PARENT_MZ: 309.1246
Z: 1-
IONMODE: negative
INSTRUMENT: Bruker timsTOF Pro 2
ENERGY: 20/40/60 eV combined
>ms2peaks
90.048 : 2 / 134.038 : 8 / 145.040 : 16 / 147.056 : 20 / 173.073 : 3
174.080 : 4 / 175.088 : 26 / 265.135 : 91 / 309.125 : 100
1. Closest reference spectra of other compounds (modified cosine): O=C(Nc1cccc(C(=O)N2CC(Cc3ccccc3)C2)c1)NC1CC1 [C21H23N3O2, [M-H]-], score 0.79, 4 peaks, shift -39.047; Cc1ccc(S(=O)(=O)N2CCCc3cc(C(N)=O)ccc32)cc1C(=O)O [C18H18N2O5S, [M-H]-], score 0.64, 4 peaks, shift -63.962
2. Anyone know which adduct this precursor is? [M-H]-
3. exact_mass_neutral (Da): 310.1317
4. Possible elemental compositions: C18H18N2O3 (+0.4 ppm), C16H17F3N2O (+8.3 ppm), C14H14N8O (+9.1 ppm), C13H24F2N2S2 (-9.7 ppm); 41 CHNOPSFCl formulas within 10 ppm
5. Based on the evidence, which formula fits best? C18H18N2O3
6. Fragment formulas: 265.135 C17H17N2O-, 175.088 C10H11N2O-, 147.056 C8H7N2O-, 145.040 C8H5N2O-, 134.038 C8H6O2-
7. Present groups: carboxylic acid, aniline nitrogen, benzene ring
8. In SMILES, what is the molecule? C1CN2CCN(Cc3ccc(C(=O)O)cc3)c3cccc(c32)O1
9. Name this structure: 4-({4-oxa-1,10-diazatricyclo[7.3.1.0,5,13]trideca-5,7,9(13)-trien-10-yl}methyl)benzoic acid
